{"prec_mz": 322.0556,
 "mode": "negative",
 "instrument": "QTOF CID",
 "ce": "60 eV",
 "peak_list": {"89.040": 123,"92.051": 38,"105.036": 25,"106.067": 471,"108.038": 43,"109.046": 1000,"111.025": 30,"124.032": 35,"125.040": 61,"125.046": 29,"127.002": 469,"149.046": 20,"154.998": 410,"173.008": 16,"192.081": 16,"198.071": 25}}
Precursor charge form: [M-H]-. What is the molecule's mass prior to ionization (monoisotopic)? 323.0628. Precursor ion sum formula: C15H13FNO4S-. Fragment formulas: 154.998 C7H4FOS-; 127.002 C6H4FS-; 109.046 C7H6F-. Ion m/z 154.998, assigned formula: C7H4FOS-. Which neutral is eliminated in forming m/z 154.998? C8H9NO3. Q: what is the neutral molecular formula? C15H14FNO4S. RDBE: 9. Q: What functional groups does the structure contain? carboxylic acid, aniline nitrogen, sulfonamide, benzene ring, aryl fluoride. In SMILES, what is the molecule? c1(C)ccc(F)cc1S(=O)(=O)Nc1ccc(C(=O)O)cc1C.
